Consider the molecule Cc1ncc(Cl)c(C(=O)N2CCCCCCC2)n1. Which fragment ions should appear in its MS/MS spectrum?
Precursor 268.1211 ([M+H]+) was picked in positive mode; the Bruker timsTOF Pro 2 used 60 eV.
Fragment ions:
strong (>30%): 85.9795 99.9952 127.0060
medium (5-30%): 102.0112 129.0216
weak (<5%): 67.0418 72.9846
CCS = 157.4
